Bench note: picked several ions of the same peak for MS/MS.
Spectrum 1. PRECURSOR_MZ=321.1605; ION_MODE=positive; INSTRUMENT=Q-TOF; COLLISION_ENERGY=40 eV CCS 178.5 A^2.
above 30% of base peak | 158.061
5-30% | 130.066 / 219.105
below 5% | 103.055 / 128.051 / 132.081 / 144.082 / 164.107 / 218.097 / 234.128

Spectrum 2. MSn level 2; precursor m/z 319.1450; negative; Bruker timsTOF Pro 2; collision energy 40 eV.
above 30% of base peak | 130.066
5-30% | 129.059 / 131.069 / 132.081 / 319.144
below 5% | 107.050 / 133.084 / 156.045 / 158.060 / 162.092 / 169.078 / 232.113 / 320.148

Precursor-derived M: 320.1532 from 321.1605 as [M+H]+; 320.1523 from 319.1450 as [M-H]-.
1. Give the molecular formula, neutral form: C20H20N2O2
2. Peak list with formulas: from the [M-H]- precursor, 132.081 C9H10N-; 130.066 C9H8N-; 129.059 C9H7N-
3. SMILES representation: Cc1[nH]c2ccccc2c1C(=O)N1CCOC(c2ccccc2)C1
